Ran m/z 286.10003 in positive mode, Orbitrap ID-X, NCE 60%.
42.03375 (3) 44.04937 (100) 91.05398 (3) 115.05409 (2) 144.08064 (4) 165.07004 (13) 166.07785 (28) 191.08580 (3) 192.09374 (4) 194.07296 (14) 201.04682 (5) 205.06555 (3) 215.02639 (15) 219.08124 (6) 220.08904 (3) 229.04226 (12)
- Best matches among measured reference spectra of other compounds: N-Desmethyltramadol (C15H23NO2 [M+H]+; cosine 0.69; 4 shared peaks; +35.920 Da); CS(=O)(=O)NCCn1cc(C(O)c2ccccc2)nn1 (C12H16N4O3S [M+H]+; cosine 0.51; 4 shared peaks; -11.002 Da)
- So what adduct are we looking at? [M+H]+
- Empirical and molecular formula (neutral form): C17H16ClNO
- Which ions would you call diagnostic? 91.05398 = benzyl/tropylium
- Compound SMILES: CN1CC2c3ccccc3Oc3ccc(Cl)cc3C2C1
- Name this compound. Asenapine
